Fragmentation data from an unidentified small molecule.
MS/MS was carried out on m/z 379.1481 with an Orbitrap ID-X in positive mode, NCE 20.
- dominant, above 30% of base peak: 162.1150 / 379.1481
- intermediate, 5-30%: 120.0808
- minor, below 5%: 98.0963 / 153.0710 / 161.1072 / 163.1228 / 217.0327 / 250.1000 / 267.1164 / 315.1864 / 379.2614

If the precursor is [M+H]+, then M = 379.1481 - 1.0073 = 378.1408 Da.
59 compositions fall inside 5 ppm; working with C19H23FN2O3S (-1.4 ppm; RDBE 9).
Sub-formulas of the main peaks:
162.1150 C10H14N2+, loss of C9H10FO3S
161.1072 C10H13N2+, loss of C9H11FO3S
120.0808 C8H10N+, loss of C11H14FNO3S
Match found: C19H23FN2O3S / c1cc(F)ccc1OCCCS(=O)(=O)N1CCN(c2ccccc2)CC1
